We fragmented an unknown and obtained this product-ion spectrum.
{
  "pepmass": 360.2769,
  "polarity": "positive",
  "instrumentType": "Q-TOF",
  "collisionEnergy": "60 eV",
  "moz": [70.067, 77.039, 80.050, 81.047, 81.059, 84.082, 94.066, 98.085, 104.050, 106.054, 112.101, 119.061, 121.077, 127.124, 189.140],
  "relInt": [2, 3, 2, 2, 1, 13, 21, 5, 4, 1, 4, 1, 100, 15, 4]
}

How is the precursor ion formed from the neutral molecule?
[M+H]+
Ion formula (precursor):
C20H34N5O+
Composition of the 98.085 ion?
C5H10N2+
Which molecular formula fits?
C20H33N5O
Count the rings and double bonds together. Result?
7
Substructure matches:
amide; tertiary amine; piperazine; pyrazole
Annotation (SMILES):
CC(C(=O)NC1CCCc2cn(C3CCCC3)nc21)N1CCN(C)CC1
